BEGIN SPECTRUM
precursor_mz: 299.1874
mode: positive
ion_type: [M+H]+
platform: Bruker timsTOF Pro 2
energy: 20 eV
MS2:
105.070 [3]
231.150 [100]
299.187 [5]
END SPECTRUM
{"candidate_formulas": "C17H22N4O (+2.6 ppm), C13H27FO6 (+3.2 ppm), C16H27ClN2O (-3.6 ppm), C17H30S2 (+4.1 ppm), C13H28ClFN2O2 (-7.4 ppm); 17 CHNOPSFCl formulas within 10 ppm", "formula": "C17H22N4O", "fragments": "231.150 C14H19N2O+; 105.070 C8H9+", "smiles": "c1(CN(C(=O)NCCn2ccnc2)C2CC2)cccc(C)c1"}
